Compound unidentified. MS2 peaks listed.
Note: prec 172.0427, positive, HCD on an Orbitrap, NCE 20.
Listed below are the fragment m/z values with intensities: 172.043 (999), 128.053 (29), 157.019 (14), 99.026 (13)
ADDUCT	[M+H]+
FORMULA	C7H9NO2S
SMILES	CC(C)c1ncsc1C(=O)O
